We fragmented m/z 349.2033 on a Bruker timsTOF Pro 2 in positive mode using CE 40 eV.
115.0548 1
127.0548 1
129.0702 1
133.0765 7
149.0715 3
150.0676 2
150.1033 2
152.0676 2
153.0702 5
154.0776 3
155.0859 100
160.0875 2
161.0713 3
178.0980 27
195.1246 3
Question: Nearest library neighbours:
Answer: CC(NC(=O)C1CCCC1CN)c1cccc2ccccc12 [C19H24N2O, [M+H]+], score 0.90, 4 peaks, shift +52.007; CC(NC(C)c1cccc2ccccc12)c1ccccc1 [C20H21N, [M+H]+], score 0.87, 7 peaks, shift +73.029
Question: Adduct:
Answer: [M+H]+
Question: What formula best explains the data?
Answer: C21H24N4O
Question: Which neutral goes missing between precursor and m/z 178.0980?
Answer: C12H13N
Question: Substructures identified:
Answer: amide; secondary amine; benzene ring; piperidine; pyrazole
Question: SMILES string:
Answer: CC(NC(=O)c1c[nH]nc1C1CCCNC1)c1cccc2ccccc12
Question: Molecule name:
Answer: N-[1-(naphthalen-1-yl)ethyl]-3-(piperidin-3-yl)-1H-pyrazole-4-carboxamide
